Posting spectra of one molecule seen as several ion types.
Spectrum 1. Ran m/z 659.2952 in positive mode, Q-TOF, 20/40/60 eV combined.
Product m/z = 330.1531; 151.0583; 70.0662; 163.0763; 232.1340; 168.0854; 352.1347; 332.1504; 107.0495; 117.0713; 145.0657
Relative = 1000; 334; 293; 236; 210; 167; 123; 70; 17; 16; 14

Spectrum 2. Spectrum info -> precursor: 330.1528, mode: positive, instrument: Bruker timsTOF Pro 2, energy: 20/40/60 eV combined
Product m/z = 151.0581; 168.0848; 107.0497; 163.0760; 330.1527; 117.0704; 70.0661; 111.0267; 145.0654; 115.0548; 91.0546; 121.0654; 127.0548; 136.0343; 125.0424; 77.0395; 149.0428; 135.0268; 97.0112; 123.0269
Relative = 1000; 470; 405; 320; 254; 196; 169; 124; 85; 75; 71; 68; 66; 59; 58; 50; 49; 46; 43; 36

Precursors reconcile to 329.1440 from 659.2952 as [2M+H]+, 329.1455 from 330.1528 as [M+H]+.
Q: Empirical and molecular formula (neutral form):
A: C19H23NO2S
Q: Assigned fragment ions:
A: from the [M+H]+ precursor, 168.0848 C9H14NS+, 163.0760 C10H11O2+, 151.0581 C9H11S+, 117.0704 C9H9+, 107.0497 C7H7O+
Q: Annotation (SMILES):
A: Cc1ccc(C2CCCN2C(=O)CCCc2ccc(O)cc2)s1
Q: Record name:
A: 4-(4-hydroxyphenyl)-1-[2-(5-methylthiophen-2-yl)pyrrolidin-1-yl]butan-1-one
